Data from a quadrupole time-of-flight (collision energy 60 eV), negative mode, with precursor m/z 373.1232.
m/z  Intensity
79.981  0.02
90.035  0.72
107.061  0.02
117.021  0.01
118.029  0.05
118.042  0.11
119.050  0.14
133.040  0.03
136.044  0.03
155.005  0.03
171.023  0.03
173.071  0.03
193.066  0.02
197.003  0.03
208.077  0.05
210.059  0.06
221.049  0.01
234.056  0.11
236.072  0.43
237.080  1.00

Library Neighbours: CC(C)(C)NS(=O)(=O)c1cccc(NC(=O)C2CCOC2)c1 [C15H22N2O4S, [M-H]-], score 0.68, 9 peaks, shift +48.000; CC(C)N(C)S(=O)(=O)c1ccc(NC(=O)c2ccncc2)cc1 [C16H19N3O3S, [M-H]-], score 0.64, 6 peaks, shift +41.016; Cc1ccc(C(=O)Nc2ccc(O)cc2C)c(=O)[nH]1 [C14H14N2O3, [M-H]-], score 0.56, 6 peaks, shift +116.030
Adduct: [M-H]-
Candidate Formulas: C19H22N2O4S (+1.2 ppm), C15H22N2O9 (-5.5 ppm), C17H25ClFN2O2P (-5.7 ppm), C20H23O5P (+5.8 ppm), C12H23FN2O10 (-8.5 ppm); 115 CHNOPSFCl formulas within 10 ppm
Formula: C19H22N2O4S
Fragments: 237.080 C15H11NO2-; 236.072 C15H10NO2-; 210.059 C10H12NO2S-; 208.077 C14H10NO-; 119.050 C8H7O-; 118.042 C8H6O-; 118.029 C7H4NO-; 90.035 C6H4N-
Rdbe: 10
Smiles: CC(C)(C)NS(=O)(=O)c1cccc(NC(=O)c2ccc3c(c2)CCO3)c1
